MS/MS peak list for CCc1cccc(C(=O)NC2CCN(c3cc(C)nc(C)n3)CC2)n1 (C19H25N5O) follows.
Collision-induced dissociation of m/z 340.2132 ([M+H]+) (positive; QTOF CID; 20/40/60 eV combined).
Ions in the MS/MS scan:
(106.0657,5.0) [C7H8N+] (107.0612,7.4) [C6H7N2+] (108.0814,4.4) [C7H10N+] (136.0874,48.1) [C7H10N3+]
(162.1031,8.4) [C9H12N3+] (190.1343,27.3) [C11H16N3+] (233.1402,39.0) [C12H17N4O+] (340.2140,100.0) [C19H26N5O+]
CCS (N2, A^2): 195.2
